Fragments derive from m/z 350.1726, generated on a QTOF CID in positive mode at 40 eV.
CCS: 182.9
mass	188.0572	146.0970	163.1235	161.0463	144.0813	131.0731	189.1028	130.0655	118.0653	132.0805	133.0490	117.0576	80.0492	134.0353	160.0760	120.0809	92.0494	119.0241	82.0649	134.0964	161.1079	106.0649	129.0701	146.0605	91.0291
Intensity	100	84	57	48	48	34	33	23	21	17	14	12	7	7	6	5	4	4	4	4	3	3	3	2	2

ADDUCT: [M+H]+
FORMULA: C18H19N7O
SMILES: O=C(Nc1cccnc1-n1cncn1)N1CCC(c2ccncc2)CC1
